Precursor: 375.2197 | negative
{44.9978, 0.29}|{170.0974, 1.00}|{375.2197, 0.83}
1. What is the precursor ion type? [M-H]-
2. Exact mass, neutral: 376.2263
3. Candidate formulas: C10H27F3N10O2 (-0.2 ppm), C20H29FN4O2 (-1.3 ppm), C23H28N4O (+1.8 ppm), C12H31ClF2N8O (-2.0 ppm); 19 CHNOPSFCl formulas within 5 ppm
4. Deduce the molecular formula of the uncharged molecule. C23H28N4O
5. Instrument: Orbitrap ID-X
6. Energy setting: NCE 45
